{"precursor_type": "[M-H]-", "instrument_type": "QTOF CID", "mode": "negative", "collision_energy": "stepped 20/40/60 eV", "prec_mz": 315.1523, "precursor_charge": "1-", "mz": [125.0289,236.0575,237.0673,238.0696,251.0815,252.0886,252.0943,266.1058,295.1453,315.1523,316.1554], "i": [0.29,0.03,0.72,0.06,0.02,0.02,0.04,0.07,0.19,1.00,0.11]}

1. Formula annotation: C18H21FN2O2
2. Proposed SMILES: c1(NC(=O)c2ccc(N(CC)CCC)cc2)ccc(O)cc1F
